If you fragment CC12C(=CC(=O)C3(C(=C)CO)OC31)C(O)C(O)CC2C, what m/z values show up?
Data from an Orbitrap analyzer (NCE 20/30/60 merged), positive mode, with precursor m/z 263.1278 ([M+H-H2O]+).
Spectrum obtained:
mid, 5-30%: m/z 43.018 [C2H3O+], 43.054 [C3H7+], 45.033 [C2H5O+], 263.130
high, above 30% of base peak: m/z 71.049 [C4H7O+], 99.044 [C5H7O2+], 119.085 [C9H11+], 147.080 [C10H11O+], 173.096 [C12H13O+]
